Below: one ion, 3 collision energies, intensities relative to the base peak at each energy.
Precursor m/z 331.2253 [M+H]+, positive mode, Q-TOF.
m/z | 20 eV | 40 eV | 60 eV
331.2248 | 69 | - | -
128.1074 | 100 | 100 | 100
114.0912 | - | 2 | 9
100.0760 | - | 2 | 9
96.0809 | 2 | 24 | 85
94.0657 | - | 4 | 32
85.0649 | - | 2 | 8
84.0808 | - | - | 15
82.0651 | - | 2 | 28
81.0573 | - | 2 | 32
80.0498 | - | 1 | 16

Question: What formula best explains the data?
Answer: C17H26N6O
Question: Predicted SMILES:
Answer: C(c1cccnc1)n1cc(CN(C)CC2CC(OC)CN2C)nn1
